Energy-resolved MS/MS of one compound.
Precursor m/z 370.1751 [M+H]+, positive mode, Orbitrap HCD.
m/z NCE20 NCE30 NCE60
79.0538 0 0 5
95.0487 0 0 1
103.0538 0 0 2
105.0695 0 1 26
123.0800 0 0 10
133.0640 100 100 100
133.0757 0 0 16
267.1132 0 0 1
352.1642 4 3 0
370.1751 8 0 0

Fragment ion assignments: 133.0757 C8H9N2+, 105.0695 C8H9+. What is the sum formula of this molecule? C20H23N3O4. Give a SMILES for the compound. Cc1ccc(C(=O)Nc2cc(C(=O)N3CCOCC3)cn(C)c2=O)cc1C.
